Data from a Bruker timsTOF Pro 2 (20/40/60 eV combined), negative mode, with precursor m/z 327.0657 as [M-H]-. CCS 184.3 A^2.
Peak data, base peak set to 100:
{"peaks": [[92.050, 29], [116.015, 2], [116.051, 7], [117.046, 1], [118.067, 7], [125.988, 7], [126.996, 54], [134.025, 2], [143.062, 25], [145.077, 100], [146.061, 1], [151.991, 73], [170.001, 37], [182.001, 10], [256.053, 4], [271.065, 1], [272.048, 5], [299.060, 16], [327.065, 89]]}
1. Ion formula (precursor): C16H12ClN4O2-
2. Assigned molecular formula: C16H13ClN4O2
3. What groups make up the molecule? amide; phenol; benzene ring; aryl chloride
4. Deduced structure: O=C(NCc1cn(-c2ccccc2)nn1)c1ccc(O)c(Cl)c1
5. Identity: 3-chloro-4-hydroxy-N-[(1-phenyl-1H-1,2,3-triazol-4-yl)methyl]benzamide
